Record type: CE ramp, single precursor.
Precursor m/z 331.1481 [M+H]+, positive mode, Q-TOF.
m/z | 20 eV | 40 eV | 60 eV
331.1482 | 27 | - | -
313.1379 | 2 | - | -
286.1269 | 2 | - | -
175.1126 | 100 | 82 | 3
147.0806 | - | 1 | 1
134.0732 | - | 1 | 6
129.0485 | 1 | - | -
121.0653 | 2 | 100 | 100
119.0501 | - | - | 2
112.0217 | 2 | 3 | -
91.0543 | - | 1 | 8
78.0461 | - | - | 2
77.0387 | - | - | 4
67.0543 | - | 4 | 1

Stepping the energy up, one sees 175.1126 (C12H15O+) lose its lead to 121.0653 (C8H9O+).
- What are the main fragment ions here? 175.1126 C12H15O+, 121.0653 C8H9O+
- Determine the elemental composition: C18H22N2O2S
- SMILES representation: O(C)c1ccc(C2(C(=O)NCc3csc(C)n3)CCCC2)cc1
